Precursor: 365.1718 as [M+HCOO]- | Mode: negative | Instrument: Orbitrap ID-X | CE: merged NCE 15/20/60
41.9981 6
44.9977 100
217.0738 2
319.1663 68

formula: C17H24N2O4
fragments: 319.1663 C17H23N2O4-, 41.9981 CNO-
rdbe: 7
smiles: C=CCc1cc(C(=O)NCCCC(=O)NC)cc(OC)c1OC
